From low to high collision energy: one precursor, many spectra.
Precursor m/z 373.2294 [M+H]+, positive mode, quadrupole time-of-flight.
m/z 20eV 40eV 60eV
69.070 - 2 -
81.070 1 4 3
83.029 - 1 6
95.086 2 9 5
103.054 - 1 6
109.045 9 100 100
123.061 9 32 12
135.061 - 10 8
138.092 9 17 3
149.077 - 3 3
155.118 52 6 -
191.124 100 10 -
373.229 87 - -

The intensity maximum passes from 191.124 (C13H16F+) at low energy to 109.045 (C7H6F+) at high energy.
1. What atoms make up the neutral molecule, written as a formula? C22H29FN2O2
2. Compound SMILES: O=C1CCC(NC(=O)C2(Cc3cccc(F)c3)CCCCC2)C2(CCC2)N1
